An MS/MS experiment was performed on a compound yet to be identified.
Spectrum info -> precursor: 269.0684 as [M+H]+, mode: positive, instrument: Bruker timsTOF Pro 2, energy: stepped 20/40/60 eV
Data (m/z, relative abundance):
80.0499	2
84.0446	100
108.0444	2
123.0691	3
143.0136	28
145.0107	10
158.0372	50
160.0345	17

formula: C12H13ClN2O3
name: N-(5-chloro-2-methoxyphenyl)-5-oxopyrrolidine-2-carboxamide
smiles: COc1ccc(Cl)cc1NC(=O)C1CCC(=O)N1
